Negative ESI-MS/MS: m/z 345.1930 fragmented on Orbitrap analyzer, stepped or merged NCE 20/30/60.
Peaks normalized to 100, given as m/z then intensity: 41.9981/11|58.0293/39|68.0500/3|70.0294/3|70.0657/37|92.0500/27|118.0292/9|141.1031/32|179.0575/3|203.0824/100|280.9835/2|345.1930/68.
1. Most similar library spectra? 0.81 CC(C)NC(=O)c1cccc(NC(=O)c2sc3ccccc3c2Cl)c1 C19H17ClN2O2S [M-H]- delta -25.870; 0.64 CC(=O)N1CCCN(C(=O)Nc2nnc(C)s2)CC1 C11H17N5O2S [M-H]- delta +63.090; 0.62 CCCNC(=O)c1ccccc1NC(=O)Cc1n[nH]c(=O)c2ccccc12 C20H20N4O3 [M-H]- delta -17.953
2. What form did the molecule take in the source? [M-H]-
3. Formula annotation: C18H26N4O3
4. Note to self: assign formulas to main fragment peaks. 203.0824 C11H11N2O2-, 70.0657 C4H8N-, 58.0293 C2H4NO-
5. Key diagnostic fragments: 41.9981 = cyanate
6. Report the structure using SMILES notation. CC(=O)N1CCCN(C(=O)Nc2ccc(C(=O)NC(C)C)cc2)CC1
